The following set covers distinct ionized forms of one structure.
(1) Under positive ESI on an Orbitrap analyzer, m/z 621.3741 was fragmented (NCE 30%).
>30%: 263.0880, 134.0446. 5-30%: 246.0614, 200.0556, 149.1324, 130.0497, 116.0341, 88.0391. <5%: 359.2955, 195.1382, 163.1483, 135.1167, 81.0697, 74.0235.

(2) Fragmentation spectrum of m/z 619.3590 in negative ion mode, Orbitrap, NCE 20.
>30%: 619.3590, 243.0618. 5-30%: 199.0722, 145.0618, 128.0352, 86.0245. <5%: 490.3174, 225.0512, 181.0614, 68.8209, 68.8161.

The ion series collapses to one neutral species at 620.3668 from 621.3741 as [M+H]+, 620.3663 from 619.3590 as [M-H]-.
1. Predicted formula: C33H52N2O9
2. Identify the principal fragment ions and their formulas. from the [M+H]+ precursor, 263.0880 C9H15N2O7+, 246.0614 C9H12NO7+, 134.0446 C4H8NO4+, 116.0341 C4H6NO3+, 88.0391 C3H6NO2+
3. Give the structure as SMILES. CC(CCC(=O)O)C1CCC2C3CCC4CC(OC(=O)C(CC(=O)O)NC(=O)CCC(N)C(=O)O)CCC4(C)C3CCC12C
4. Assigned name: GSTO-IN-2
